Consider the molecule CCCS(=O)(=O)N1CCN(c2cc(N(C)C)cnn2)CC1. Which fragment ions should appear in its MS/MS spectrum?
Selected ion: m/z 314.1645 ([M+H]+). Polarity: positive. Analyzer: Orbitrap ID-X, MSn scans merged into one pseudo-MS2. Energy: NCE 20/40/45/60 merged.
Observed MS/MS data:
high: 314.1645, 151.0976, 139.0976
mid: 208.1557, 206.1400, 177.1134, 163.0977, 138.0898, 123.0664, 122.0711, 95.0602, 81.0446, 80.0368, 68.0493, 67.0415
low: 165.1134, 110.0836, 70.0650, 55.0416, 54.0338
